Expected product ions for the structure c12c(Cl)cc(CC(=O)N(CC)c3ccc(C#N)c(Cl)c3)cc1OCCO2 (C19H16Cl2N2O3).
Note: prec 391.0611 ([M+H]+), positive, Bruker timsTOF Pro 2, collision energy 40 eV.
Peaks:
mz <- c(183.021, 181.053, 165.011, 157.006, 155.026, 91.054)
h <- c(999, 61, 25, 39, 52, 22)
ion <- c("C9H8ClO2+", "C9H10ClN2+", "C9H6ClO+", "C7H6ClO2+", "C8H8ClO+", "C7H7+")
Collision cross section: 198.1
